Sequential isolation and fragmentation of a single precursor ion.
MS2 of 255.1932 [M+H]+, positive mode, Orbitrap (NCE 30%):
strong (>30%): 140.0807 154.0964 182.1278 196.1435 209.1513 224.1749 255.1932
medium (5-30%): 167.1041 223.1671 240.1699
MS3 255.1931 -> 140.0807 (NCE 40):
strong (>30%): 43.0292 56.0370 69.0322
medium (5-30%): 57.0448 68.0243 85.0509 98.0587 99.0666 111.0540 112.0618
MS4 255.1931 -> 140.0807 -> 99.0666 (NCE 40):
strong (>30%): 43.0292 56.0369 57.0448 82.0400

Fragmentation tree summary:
C11H23N6O+ -(C7H15O)-> C4H8N6+ -(CHN2)-> C3H7N4+
State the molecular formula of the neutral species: C11H22N6O. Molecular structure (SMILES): CCCNc1nc(NCCC)nc(N(C)OC)n1.
